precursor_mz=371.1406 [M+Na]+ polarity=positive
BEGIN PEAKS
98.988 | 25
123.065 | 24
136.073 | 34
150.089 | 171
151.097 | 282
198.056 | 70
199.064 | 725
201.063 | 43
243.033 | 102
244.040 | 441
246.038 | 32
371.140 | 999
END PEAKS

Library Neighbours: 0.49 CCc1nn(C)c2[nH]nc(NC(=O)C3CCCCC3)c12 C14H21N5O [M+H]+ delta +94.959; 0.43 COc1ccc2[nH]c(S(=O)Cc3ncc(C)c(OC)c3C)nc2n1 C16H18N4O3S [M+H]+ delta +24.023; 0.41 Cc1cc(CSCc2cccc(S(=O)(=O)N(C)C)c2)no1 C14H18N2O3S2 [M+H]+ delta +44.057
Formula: C18H24N2O3S
Fragments: 244.040 C11H11NNaO2S+; 243.033 C11H10NNaO2S+; 199.064 C7H14NNaO2S+; 151.097 C7H14NNaO+; 150.089 C7H13NNaO+
Groups: amide, benzene ring
Smiles: Cc1ccc(-c2nc(CS(=O)C(C)C(=O)NC(C)(C)C)co2)cc1
Instrument: Bruker timsTOF Pro 2
Collision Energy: stepped 20/40/60 eV
Ccs: 191.5
